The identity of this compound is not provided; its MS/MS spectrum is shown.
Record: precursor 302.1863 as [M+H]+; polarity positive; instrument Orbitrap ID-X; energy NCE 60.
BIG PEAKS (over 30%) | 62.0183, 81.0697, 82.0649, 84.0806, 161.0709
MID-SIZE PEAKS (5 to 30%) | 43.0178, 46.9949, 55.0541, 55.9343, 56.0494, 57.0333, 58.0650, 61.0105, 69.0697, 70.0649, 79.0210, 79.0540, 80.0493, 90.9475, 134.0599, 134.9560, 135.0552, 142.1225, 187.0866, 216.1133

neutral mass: 301.1790
precursor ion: C17H24N3O2+
fragments: 161.0709 C9H9N2O+, 142.1225 C8H16NO+, 135.0552 C7H7N2O+, 84.0806 C5H10N+, 82.0649 C5H8N+, 81.0697 C6H9+, 80.0493 C5H6N+, 56.0494 C3H6N+
formula: C17H23N3O2
groups: tertiary amine; aniline nitrogen; benzene ring; piperazine
smiles: n1c(N2CCN(CC3CCCOC3)CC2)oc2ccccc12
